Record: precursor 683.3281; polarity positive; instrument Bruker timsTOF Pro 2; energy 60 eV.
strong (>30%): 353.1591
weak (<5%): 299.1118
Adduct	[2M+Na]+
Formula	C17H22N4O3
Name	(2R,6R)-2-[3-(4-cyclobutoxypyridin-2-yl)-1,2,4-oxadiazol-5-yl]-4,6-dimethylmorpholine
Smiles	CC1CN(C)CC(c2nc(-c3cc(OC4CCC4)ccn3)no2)O1
